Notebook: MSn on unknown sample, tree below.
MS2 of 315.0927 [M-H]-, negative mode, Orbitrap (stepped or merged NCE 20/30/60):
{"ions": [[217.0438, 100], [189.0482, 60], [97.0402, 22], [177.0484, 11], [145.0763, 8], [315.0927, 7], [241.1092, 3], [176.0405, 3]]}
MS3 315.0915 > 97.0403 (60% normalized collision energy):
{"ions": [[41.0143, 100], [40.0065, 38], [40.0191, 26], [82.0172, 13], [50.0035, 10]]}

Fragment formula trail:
C15H15N4O2S- -(C11H10N2OS)-> C4H5N2O-
FORMULA: C15H16N4O2S
SMILES: Cc1cc(NC(=O)CSc2nc3cc(C)c(C)cc3[nH]2)no1
